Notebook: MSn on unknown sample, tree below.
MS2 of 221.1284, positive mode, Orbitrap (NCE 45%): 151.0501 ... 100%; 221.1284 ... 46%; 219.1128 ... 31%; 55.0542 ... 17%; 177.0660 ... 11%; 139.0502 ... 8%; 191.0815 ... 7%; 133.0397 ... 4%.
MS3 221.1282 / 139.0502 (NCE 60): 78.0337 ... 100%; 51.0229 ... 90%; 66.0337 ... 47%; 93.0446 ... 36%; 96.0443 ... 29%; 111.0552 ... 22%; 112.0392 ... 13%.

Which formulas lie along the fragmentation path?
C12H17N2O2+, minus C6H10 gives C6H7N2O2+
ADDUCT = [M+H]+
FORMULA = C12H16N2O2
SMILES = CC1CCN(c2ccc(C(=O)O)cn2)CC1
